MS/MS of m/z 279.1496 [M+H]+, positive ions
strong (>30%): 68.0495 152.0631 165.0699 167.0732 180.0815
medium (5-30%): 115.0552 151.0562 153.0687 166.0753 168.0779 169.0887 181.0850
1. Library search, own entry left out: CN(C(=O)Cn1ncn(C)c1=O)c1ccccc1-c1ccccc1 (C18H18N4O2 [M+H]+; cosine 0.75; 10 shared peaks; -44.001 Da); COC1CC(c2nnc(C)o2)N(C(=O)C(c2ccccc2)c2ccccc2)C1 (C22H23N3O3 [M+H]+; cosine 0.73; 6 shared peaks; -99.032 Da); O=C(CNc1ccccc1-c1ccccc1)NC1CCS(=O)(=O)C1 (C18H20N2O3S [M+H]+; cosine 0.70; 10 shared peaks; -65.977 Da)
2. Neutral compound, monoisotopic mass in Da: 278.1419
3. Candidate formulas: C10H20ClFN6 (+0.4 ppm), C18H18N2O (+1.5 ppm), C10H22N4O3S (+3.8 ppm), C16H23O2P (-4.5 ppm); 16 CHNOPSFCl formulas within 10 ppm
4. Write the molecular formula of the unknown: C18H18N2O
5. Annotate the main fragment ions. 180.0815 C13H10N+; 167.0732 C12H9N+; 165.0699 C13H9+; 152.0631 C12H8+; 68.0495 C4H6N+
6. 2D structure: Cc1noc(C)c1CNc1ccccc1-c1ccccc1
7. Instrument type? Bruker timsTOF Pro 2
8. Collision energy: 60 eV
9. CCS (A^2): 161.4
